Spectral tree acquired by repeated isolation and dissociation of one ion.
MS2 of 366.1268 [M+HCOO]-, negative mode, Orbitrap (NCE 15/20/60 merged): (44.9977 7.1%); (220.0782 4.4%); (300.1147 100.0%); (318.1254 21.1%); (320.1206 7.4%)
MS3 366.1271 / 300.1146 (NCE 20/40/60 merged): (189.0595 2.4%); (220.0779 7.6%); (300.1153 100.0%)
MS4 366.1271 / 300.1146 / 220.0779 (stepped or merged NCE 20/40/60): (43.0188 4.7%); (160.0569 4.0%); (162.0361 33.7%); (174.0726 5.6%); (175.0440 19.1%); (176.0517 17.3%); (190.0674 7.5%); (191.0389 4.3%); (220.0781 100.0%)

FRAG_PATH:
C17H18F2N3O4-, minus CH3FO2 gives C16H15FN3O2-, minus C4H4N2 gives C12H11FNO2-
FORMULA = C16H17F2N3O2
NAME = 4-(2,4-difluorophenyl)-N-(1-methyl-1H-pyrazol-4-yl)oxane-4-carboxamide
SMILES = c1(C2(C(=O)Nc3cnn(C)c3)CCOCC2)ccc(F)cc1F
